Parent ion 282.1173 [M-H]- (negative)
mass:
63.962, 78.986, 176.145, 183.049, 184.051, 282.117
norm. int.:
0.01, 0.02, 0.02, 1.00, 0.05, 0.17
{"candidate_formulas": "C7H21N7OS2 (-1.1 ppm), C14H21NO3S (+1.3 ppm), C12H23F2NS2 (+2.0 ppm), C9H16F3N5O2 (-3.6 ppm), C11H23Cl2N3O (+9.7 ppm); 20 CHNOPSFCl formulas within 10 ppm", "formula": "C14H21NO3S", "precursor_ion": "C14H20NO3S-", "fragments": "183.049 C9H11O2S-", "smiles": "Cc1ccc(S(=O)(=O)CC(=O)NCC(C)C)cc1C", "instrument": "Bruker timsTOF Pro 2", "collision_energy": "20 eV", "ccs": "170.7"}
